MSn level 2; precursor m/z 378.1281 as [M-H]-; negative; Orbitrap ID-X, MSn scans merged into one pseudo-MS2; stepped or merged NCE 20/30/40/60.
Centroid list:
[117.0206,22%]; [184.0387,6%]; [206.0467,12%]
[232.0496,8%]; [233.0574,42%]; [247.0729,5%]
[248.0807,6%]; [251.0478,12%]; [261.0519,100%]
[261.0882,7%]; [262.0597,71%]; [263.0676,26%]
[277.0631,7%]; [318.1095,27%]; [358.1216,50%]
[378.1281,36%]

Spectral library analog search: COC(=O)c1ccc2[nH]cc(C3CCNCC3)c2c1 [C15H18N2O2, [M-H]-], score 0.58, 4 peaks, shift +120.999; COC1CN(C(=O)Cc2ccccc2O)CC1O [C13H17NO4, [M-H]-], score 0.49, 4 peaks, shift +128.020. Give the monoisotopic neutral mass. 379.1368. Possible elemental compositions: C20H23ClFNO3 (+0.9 ppm), C13H25N5O4S2 (+1.5 ppm), C16H22ClN7S (+2.1 ppm), C16H16F3N7O (-3.9 ppm); 55 CHNOPSFCl formulas within 5 ppm. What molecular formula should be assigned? C16H16F3N7O. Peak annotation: 358.1216 C16H14F2N7O-, 318.1095 C16H12N7O-, 233.0574 C12H5N6-. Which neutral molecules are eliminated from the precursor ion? FH (hydrogen fluoride) to 358.1216. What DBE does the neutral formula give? 11. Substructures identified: secondary amine; nitrile; pyridine; morpholine; trifluoromethyl. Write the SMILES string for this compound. C(F)(F)(F)c1cnc(Nc2cnc(C#N)cn2)cc1NCC1CNCCO1.
